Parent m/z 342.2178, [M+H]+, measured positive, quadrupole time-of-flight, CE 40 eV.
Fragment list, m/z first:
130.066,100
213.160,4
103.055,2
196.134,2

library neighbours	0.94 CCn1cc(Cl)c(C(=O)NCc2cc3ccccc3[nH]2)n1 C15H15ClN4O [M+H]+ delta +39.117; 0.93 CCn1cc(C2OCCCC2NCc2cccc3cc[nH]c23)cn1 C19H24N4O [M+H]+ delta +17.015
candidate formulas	C20H27N3O2 (+0.6 ppm), C15H30F3N3S (-2.1 ppm), C14H33Cl2N5 (-2.3 ppm), C14H32ClN3O4 (+7.0 ppm), C18H26F3N3 (+7.7 ppm); 27 CHNOPSFCl formulas within 10 ppm
formula	C20H27N3O2
fragments	213.160 C11H21N2O2+, 130.066 C9H8N+
smiles	NC(=O)C1CCOC1CC1CCN(Cc2cccc3[nH]ccc23)CC1
